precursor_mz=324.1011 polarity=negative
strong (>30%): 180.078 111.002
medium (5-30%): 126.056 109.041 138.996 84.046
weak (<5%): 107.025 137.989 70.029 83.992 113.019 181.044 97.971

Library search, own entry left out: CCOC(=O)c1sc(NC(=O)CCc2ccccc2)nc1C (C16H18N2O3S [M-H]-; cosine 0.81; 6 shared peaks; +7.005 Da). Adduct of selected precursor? [M-H]-. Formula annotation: C14H19N3O4S. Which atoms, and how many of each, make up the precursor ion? C14H18N3O4S-. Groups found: ester, amide, lactam, thiazole. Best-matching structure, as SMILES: CCOC(=O)c1sc(NC(=O)C2(C)CCC(=O)NC2)nc1C. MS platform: Bruker timsTOF Pro 2. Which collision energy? 60 eV. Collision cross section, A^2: 183.5.
